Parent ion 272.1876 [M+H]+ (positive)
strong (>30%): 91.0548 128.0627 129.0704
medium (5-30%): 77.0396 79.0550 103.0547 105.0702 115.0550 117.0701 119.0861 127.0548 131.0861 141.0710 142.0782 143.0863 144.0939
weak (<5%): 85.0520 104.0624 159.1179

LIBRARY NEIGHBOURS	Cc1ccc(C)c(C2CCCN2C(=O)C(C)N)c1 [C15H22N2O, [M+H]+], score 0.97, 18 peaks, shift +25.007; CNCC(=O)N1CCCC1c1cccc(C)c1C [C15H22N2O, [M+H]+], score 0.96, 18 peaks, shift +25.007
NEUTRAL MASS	271.1797
FORMULA	C15H21N5
FRAGMENTS	129.0704 C10H9+, 128.0627 C10H8+, 91.0548 C7H7+
DIAGNOSTIC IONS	91.0548 = benzyl/tropylium, 77.0396 = phenyl
SMILES	c1(CN2CCCC2c2cccc(C)c2C)nnn(C)n1
INSTRUMENT	Bruker timsTOF Pro 2
COLLISION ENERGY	60 eV
CCS	165.4
